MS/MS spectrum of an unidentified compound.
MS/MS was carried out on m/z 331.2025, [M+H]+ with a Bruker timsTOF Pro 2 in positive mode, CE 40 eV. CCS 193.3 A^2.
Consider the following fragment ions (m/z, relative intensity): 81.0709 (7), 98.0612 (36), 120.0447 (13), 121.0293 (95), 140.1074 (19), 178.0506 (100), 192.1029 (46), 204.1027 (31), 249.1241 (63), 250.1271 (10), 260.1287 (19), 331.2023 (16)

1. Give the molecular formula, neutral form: C19H26N2O3
2. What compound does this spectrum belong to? N-cyclohexyl-2-[4-(pyrrolidine-1-carbonyl)phenoxy]acetamide
3. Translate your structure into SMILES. O=C(COc1ccc(C(=O)N2CCCC2)cc1)NC1CCCCC1
